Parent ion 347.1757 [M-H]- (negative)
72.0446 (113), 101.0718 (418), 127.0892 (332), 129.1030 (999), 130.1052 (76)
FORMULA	C14H28N4O4S
GROUPS	amide; sulfonamide; urea; piperidine
SMILES	CCNC(=O)CN(CC)C(=O)NCC1CCN(S(C)(=O)=O)CC1
INSTRUMENT	Bruker timsTOF Pro 2
COLLISION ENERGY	60 eV
CCS	180.3
